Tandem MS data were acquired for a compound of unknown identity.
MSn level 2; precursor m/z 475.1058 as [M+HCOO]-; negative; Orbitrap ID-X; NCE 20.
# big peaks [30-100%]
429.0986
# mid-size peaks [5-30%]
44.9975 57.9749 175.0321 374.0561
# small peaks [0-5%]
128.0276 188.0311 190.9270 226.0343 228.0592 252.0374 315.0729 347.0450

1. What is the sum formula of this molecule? C21H17F3N4OS
2. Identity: N-({2-ETHYL-6-PHENYLIMIDAZO[2,1-B][1,3,4]THIADIAZOL-5-YL}METHYL)-4-(TRIFLUOROMETHYL)BENZAMIDE
3. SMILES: CCc1nn2c(CNC(=O)c3ccc(C(F)(F)F)cc3)c(-c3ccccc3)nc2s1
